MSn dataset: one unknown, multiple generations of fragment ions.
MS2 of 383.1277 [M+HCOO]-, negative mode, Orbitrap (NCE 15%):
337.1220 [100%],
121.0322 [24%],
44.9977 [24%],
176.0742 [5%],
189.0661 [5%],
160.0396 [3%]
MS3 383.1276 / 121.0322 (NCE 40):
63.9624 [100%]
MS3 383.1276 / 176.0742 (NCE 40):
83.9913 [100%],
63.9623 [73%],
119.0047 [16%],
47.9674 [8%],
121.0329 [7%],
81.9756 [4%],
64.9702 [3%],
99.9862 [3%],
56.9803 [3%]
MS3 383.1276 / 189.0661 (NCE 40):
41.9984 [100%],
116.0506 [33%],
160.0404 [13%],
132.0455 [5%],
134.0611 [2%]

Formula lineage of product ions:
C17H23N2O6S-, minus C13H14N2O4 gives C4H9O2S-
C17H23N2O6S-, minus C10H9NO4 gives C7H14NO2S-
C17H23N2O6S-, minus C7H14O4S gives C10H9N2O2-
FORMULA: C16H22N2O4S
SMILES: CC(C)CS(=O)(=O)C1CN(C(=O)CNC(=O)c2ccccc2)C1
